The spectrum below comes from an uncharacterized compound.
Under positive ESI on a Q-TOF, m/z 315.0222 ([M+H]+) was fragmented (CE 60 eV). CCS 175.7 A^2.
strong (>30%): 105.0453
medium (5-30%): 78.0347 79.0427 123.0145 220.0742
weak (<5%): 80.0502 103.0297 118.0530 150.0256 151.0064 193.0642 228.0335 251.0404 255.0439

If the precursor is [M+H]+, then M = 315.0222 - 1.0073 = 314.0149 Da.
We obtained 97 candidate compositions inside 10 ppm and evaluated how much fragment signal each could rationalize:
C9H8FN6O2PS -0.6 ppm, 95%
C10H10N4O4S2 +1.8 ppm, 96%
C13H7ClN6S +2.5 ppm, 100%
C9H12ClFN2O5S +3.1 ppm, 97%
C8H15N2O5PS2 -3.4 ppm, 95%
Taking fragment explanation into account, C13H7ClN6S ranks highest (+2.5 ppm; RDBE 13).
My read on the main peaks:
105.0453 C6H5N2+, loss of C7H3ClN4S
103.0297 C6H3N2+, loss of C7H5ClN4S
80.0502 C5H6N+, loss of C8H2ClN5S
79.0427 C5H5N+, loss of C8H3ClN5S
78.0347 C5H4N+, loss of C8H4ClN5S
Which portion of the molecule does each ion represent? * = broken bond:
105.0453 *c1cc(C#N)cnc1*
103.0297 *c1cc(C#N)cnc1*
80.0502 *c1ccncc1
79.0427 *c1ccncc1
In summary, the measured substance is N#Cc1cnc(Sc2nnc(-c3ccncc3)[nH]2)c(Cl)c1, of composition C13H7ClN6S.
